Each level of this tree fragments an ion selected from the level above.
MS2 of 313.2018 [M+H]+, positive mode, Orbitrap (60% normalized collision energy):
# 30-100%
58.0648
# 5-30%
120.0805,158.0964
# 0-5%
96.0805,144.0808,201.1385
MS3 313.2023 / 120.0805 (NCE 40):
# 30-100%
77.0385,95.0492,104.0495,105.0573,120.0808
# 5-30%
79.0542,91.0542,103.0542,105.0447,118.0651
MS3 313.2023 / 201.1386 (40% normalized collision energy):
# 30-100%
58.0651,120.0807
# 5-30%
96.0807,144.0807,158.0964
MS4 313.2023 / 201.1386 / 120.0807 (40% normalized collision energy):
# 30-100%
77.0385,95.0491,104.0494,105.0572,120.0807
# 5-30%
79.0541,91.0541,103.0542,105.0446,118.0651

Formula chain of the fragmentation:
C18H25N4O+, minus C10H15N3O gives C8H10N+
C18H25N4O+, minus C5H8N2O gives C13H17N2+, minus C5H7N gives C8H10N+
formula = C18H24N4O
smiles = o1nc(C(C)C)nc1CN1CC2CN(c3ccccc3)CC2C1
